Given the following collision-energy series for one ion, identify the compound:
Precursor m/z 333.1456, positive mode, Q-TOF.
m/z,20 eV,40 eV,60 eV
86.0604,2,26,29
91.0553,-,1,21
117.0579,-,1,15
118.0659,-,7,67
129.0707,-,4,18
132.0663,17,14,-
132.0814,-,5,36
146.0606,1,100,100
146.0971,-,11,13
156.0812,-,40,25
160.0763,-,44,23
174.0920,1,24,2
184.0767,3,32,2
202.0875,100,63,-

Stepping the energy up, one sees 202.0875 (C12H12NO2+) lose its lead to 146.0606 (C9H8NO+).
ADDUCT: [M+H]+
FRAGMENTS: 202.0875 C12H12NO2+, 184.0767 C12H10NO+, 174.0920 C11H12NO+, 160.0763 C10H10NO+, 156.0812 C11H10N+, 146.0971 C10H12N+, 146.0606 C9H8NO+, 132.0814 C9H10N+
FORMULA: C17H20N2O5
SMILES: O=C1Cc2cc(CCCC(=O)N3CCOCC3C(=O)O)ccc2N1
NAME: 4-[4-(2-oxo-2,3-dihydro-1H-indol-5-yl)butanoyl]morpholine-3-carboxylic acid
